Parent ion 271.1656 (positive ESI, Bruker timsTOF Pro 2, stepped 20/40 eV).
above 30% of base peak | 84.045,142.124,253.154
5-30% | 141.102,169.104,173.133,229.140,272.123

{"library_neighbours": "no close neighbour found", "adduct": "[M+H]+", "formula": "C13H22N2O4", "fragments": "253.154 C13H21N2O3+; 142.124 C8H16NO+; 84.045 C4H6NO+", "rdbe": "4", "smiles": "CC(C)CC(CNC(=O)C1CCC(=O)N1)CC(=O)O"}
